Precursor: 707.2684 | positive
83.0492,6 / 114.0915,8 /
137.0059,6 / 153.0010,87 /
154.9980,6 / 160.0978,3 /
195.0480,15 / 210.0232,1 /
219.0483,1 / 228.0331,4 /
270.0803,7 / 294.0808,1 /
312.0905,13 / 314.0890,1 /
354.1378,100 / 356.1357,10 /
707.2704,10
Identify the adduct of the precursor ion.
[2M+H]+
Provide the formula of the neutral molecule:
C17H23NO5S
MS2 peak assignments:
354.1378 C17H24NO5S+; 195.0480 C10H11O2S+; 153.0010 C7H5O2S+
Enter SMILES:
CC(C)S(=O)c1ccc(C(=O)N(CC(=O)O)C2CCOCC2)cc1
Which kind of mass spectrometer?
Bruker timsTOF Pro 2
CE:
stepped 20/40/60 eV
CCS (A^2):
259.4
